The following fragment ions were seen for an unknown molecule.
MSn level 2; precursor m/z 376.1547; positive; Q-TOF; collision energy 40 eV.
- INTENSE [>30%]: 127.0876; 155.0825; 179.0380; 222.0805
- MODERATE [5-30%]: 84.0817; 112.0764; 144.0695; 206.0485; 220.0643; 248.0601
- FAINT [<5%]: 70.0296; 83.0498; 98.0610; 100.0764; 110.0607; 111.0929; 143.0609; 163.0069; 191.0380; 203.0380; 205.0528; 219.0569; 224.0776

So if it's [M+H]+, the molecule itself is 376.1547 - 1.0073 = 375.1474 Da.
Exam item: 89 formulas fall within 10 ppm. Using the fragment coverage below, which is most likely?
C14H23FN5O4P +0.7 ppm, 100%
C16H21N7O2S -0.9 ppm, 99%
C13H19F2N7O4 +2.0 ppm, 99%
C18H22ClN5O2 +3.3 ppm, 100%
C17H22N5O3P +3.7 ppm, 100%
Fragment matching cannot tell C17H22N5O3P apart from C18H22ClN5O2; the correct formula is C18H22ClN5O2 (+3.3 ppm, RDBE 10).
Given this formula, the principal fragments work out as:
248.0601 C12H11ClN3O+, loss of C6H12N2O
222.0805 C11H13ClN3+, loss of C7H10N2O2
220.0643 C11H11ClN3+, loss of C7H12N2O2
206.0485 C10H9ClN3+, loss of C8H14N2O2
179.0380 C9H8ClN2+, loss of C9H15N3O2
155.0825 C7H11N2O2+, loss of C11H12ClN3
127.0876 C6H11N2O+, loss of C12H12ClN3O
112.0764 C6H10NO+, loss of C12H13ClN4O
84.0817 C5H10N+, loss of C13H13ClN4O2; tetrahydropyridinium (piperidine type)
It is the C18H22ClN5O2 compound drawn as CC1CCNC(=O)C1NC(=O)N1CCN(c2ccc(C#N)cc2Cl)CC1.
